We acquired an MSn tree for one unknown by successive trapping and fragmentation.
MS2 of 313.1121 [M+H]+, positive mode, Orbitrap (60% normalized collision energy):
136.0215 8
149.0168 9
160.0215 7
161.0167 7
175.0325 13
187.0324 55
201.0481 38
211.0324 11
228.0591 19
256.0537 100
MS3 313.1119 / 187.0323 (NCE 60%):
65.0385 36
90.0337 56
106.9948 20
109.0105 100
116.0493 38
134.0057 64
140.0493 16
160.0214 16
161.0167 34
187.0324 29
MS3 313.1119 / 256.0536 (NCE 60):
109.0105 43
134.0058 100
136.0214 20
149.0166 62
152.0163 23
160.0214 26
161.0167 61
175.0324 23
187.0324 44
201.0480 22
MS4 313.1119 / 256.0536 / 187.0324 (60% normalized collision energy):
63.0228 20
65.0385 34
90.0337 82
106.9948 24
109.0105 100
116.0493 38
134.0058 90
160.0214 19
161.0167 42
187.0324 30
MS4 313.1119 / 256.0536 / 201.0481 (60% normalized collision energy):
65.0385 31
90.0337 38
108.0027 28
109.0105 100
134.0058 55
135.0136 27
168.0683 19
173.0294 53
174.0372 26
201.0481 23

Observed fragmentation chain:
C16H17N4OS+, minus C3H7N gives C13H10N3OS+, minus C2HNO gives C11H9N2S+
Formula	C16H16N4OS
Smiles	CC(=NC1CC1)c1c(C)[nH]n(-c2nc3ccccc3s2)c1=O
